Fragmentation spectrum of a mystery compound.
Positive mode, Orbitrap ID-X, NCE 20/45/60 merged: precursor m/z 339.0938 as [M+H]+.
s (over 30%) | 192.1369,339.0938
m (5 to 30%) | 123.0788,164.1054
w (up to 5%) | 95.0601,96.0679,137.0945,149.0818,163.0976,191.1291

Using [M+H]+, the arithmetic 339.0938 - 1.0073 gives 338.0865 Da for M.
54 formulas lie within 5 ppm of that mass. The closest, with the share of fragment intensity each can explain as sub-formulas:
C11H16F2N4O4S +1.5 ppm, 100%
C14H18N4O2S2 -1.8 ppm, 100%
C7H21ClFN6O2PS +2.5 ppm, 98%
C10H15FN4O8 -2.6 ppm, 100%
C13H18Cl2F2N4 -3.4 ppm, 100%
NOTE: C14H18N4O2S2 and C10H15FN4O8 tie on coverage -> reporting C14H18N4O2S2 (-1.8 ppm, RDBE 8)
So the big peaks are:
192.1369 C10H16N4+, loss of C4H3O2S2
191.1291 C10H15N4+, loss of C4H4O2S2
164.1054 C8H12N4+, loss of C6H7O2S2
163.0976 C8H11N4+, loss of C6H8O2S2
137.0945 C7H11N3+, loss of C7H8NO2S2
123.0788 C6H9N3+, loss of C8H10NO2S2
Fragments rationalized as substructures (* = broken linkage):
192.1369 *Nc1c(C)nc(N2CCCC2)nc1C
191.1291 *Nc1c(C)nc(N2CCCC2)nc1C
123.0788 *Nc1c(C)nc(*)nc1C
Our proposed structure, Cc1nc(N2CCCC2)nc(C)c1NS(=O)(=O)c1cccs1, matches the formula C14H18N4O2S2.
